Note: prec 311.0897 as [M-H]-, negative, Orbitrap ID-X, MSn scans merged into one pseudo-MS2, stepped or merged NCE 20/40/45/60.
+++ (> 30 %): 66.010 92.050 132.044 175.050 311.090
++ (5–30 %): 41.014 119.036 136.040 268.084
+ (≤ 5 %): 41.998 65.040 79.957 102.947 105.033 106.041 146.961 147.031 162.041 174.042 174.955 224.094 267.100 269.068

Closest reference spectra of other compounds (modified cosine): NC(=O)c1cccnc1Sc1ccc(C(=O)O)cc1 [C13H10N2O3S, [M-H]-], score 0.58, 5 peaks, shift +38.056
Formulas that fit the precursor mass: C10H17FN2O8 (+0.3 ppm), C14H12N6O3 (-0.4 ppm), C16H15F3O3 (-1.1 ppm), C8H18Cl2N8O (-3.5 ppm), C11H13FN6O4 (-4.0 ppm); 31 CHNOPSFCl formulas within 5 ppm
Identify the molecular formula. C14H12N6O3
Can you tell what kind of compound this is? Organoheterocyclic compounds > Pteridines and derivatives
Putative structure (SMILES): Nc1nc(=O)c2nc(CNc3ccc(C(=O)O)cc3)cnc2[nH]1
